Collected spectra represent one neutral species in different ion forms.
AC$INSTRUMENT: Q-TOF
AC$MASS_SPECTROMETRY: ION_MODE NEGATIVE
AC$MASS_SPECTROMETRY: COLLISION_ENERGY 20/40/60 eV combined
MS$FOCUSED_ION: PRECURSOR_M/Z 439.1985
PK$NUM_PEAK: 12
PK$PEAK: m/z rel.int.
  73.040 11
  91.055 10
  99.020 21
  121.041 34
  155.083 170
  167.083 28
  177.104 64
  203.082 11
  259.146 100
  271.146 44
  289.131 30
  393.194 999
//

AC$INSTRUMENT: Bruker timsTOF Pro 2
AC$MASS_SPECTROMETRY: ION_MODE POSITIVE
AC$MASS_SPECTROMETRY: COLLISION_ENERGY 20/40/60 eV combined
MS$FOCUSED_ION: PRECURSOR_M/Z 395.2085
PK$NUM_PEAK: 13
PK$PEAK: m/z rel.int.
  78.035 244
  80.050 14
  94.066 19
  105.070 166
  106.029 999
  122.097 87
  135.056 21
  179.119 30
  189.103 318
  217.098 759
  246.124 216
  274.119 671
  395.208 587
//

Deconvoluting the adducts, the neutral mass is 394.2003 from 439.1985 as [M+HCOO]-; 394.2012 from 395.2085 as [M+H]+.
Identify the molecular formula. C22H26N4O3
What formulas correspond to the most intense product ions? from the [M+HCOO]- precursor, 393.194 C22H25N4O3-; 271.146 C16H19N2O2-; 259.146 C15H19N2O2-; 177.104 C10H13N2O-; 155.083 C7H11N2O2-
Molecular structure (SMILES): O=C(CNC(=O)C1CCCN(C(=O)c2ccncc2)C1)NCCc1ccccc1
